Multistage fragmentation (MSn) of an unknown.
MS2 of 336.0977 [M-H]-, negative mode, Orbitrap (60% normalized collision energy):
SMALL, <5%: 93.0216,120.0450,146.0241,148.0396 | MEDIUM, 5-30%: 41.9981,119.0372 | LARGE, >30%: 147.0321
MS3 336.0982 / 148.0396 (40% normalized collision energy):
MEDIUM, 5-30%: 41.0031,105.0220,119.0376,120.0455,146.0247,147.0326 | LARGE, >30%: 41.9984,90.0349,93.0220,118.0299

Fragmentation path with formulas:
C18H14N3O4-, minus C10H8N2O2 gives C8H6NO2-
Formula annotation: C18H15N3O4
Structure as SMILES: CC(=O)c1cccc(NC(=O)Cn2nc(-c3ccco3)ccc2=O)c1
